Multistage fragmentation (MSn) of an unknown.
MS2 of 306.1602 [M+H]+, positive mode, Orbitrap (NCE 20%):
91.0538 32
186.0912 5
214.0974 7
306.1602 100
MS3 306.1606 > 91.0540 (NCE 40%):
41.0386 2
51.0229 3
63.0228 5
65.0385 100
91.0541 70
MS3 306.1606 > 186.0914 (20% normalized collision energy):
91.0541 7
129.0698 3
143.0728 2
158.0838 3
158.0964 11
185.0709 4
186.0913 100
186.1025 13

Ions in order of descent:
C19H20N3O+ -(C12H13N3O)-> C7H7+
Q: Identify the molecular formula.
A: C19H19N3O
Q: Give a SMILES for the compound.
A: CN(Cc1ccccc1)Cc1cc(=O)nc(-c2ccccc2)[nH]1
